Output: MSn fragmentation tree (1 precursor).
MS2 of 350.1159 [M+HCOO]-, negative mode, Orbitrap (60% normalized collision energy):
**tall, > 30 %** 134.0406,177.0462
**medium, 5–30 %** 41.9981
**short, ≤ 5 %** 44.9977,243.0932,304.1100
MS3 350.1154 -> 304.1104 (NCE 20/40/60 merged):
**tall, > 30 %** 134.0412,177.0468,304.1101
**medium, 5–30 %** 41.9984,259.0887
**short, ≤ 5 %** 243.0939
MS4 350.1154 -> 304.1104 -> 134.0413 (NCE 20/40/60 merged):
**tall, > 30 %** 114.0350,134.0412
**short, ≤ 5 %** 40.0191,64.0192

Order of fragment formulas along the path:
C16H17FN3O5- -(CH2O2)-> C15H15FN3O3- -(C7H10N2O3)-> C8H5FN-
formula	C15H16FN3O3
smiles	NC(=O)C1(O)CCN(C(=O)c2cc3c(F)cccc3[nH]2)CC1
